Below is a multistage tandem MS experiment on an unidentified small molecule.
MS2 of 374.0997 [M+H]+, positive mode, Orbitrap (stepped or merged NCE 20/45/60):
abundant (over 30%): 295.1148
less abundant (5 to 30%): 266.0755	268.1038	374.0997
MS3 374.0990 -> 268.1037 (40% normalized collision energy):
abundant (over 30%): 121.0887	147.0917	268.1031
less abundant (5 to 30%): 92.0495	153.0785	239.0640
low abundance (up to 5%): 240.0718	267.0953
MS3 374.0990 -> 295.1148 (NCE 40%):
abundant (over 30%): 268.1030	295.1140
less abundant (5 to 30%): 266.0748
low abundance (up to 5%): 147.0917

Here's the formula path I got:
C18H20N3O2S2+ -(CH3O2S)-> C17H17N3S+
FORMULA: C18H19N3O2S2
SMILES: CCCc1cc(-c2nc(-c3ccc(NS(C)(=O)=O)cc3)cs2)ccn1
